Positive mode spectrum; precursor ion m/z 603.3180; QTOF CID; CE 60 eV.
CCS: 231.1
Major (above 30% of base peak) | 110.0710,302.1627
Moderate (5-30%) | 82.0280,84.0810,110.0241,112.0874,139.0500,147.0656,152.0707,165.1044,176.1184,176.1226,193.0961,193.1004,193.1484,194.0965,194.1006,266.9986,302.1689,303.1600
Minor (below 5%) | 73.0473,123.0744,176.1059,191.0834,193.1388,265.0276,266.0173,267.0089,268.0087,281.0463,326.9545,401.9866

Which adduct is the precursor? [2M+H]+. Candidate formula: C15H19N5O2. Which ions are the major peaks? 302.1627 C15H20N5O2+, 193.0961 C10H13N2O2+, 139.0500 C6H7N2O2+, 110.0710 C5H8N3+, 110.0241 C5H4NO2+. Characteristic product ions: 84.0810 = tetrahydropyridinium (piperidine type). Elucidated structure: n1oc(C(=O)N2CCC(Nc3ccc(C)nn3)CC2)cc1C. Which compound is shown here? 6-methyl-N-[1-(3-methyl-1,2-oxazole-5-carbonyl)piperidin-4-yl]pyridazin-3-amine.
